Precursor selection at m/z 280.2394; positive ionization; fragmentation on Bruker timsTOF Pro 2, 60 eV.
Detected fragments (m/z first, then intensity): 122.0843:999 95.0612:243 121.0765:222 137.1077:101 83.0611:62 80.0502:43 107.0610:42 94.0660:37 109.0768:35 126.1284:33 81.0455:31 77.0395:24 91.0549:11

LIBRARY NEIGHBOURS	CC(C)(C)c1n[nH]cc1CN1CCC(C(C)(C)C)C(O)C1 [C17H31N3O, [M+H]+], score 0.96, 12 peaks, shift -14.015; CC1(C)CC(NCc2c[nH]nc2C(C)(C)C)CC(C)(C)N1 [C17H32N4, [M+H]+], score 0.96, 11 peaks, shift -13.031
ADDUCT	[M+H]+
CANDIDATE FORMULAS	C13H30FN3O2 (-0.3 ppm), C16H29N3O (+3.8 ppm), C9H26FN9 (+9.3 ppm)
FORMULA	C16H29N3O
FRAGMENTS	137.1077 C8H13N2+, 122.0843 C7H10N2+, 121.0765 C7H9N2+, 83.0611 C4H7N2+, 80.0502 C5H6N+
SMILES	CC1(C)CC(O)CCN(Cc2c[nH]nc2C(C)(C)C)C1
NAME	1-[(3-tert-butyl-1H-pyrazol-4-yl)methyl]-6,6-dimethylazepan-4-ol
